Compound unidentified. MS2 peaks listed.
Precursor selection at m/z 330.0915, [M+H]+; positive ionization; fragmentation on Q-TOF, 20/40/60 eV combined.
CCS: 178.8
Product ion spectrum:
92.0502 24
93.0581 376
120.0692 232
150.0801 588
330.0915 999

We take [M+H]+, so the intact neutral weighs 330.0915 - 1.0073 = 329.0842 Da.
Of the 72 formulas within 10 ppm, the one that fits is C16H15N3O3S (+2.5 ppm, RDBE 11).
Subformula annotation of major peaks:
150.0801 C8H10N2O+, loss of C8H6NO2S
120.0692 C7H8N2+, loss of C9H8NO3S
93.0581 C6H7N+, loss of C10H9N2O3S
Formula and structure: C16H15N3O3S; Cc1ccc(C#N)cc1S(=O)(=O)Nc1cnc2c(c1)COCC2
